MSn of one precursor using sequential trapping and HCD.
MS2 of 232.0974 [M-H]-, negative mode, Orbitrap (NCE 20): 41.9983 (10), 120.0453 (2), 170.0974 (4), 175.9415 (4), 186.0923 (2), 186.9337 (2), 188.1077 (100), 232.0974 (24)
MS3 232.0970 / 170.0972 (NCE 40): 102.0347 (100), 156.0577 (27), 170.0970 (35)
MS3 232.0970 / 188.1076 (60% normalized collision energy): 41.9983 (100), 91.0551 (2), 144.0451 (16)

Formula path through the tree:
C13H14NO3-, minus CH2O3 gives C12H12N-
C13H14NO3-, minus CO2 gives C12H14NO-
Q: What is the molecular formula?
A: C13H15NO3
Q: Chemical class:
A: Organic acids and derivatives / Carboxylic acids and derivatives
Q: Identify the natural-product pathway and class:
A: Alkaloids / Pseudoalkaloids
Q: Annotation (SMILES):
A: CC(C)C(C(=O)O)N1Cc2ccccc2C1=O
Q: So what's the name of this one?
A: (2R)-3-methyl-2-(1-oxo-2,3-dihydro-1H-isoindol-2-yl)butanoic acid
